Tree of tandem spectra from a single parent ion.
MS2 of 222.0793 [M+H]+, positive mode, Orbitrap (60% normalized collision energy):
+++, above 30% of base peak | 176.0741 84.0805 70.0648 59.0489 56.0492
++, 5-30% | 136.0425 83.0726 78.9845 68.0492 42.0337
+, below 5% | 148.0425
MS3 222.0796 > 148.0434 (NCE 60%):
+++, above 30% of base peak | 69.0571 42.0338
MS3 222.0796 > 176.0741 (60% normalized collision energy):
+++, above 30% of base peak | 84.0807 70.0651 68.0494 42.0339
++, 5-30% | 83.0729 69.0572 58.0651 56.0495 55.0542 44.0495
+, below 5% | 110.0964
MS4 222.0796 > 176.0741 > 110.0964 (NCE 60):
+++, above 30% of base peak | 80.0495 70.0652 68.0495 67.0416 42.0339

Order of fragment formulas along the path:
C8H16NO4S+ -(C3H6O2)-> C5H10NO2S+
C8H16NO4S+ -(CH2O2)-> C7H14NO2S+ -(H2O2S)-> C7H12N+
Question: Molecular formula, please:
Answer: C8H15NO4S
Question: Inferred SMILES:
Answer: CC(C)(C(=O)O)N1CCS(=O)(=O)CC1
